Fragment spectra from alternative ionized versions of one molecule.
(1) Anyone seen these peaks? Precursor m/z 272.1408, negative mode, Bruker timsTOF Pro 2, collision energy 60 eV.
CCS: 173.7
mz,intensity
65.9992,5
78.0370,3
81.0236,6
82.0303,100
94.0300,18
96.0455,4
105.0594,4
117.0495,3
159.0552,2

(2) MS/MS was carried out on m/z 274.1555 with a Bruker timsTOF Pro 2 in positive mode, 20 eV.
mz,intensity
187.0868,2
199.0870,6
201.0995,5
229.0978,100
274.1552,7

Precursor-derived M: 273.1481 from 272.1408 as [M-H]-; 273.1482 from 274.1555 as [M+H]+.
- Which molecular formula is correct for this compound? C15H19N3O2
- Base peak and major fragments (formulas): from the [M+H]+ precursor, 229.0978 C13H13N2O2+; 199.0870 C12H11N2O+
- Structure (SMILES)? CCNCc1cccc(NC(=O)Cc2cc(C)on2)c1
